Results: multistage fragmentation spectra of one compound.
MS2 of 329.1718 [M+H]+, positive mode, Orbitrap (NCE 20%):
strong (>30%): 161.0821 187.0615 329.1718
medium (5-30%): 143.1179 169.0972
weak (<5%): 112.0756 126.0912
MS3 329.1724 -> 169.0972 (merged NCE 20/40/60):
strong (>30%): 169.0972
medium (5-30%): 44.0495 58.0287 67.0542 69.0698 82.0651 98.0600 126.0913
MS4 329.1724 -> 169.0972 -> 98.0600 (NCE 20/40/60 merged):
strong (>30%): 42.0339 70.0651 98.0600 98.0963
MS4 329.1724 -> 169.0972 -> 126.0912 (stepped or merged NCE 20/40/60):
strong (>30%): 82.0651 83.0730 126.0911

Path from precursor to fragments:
C16H21N6O2+ -(C8H8N4)-> C8H13N2O2+ -(C3H5NO)-> C5H8NO+
C16H21N6O2+ -(C8H8N4)-> C8H13N2O2+ -(CHNO)-> C7H12NO+
Formula: C16H20N6O2
Smiles: CN1CC(CCNC(=O)Nc2cnn(-c3ccncc3)c2)CC1=O
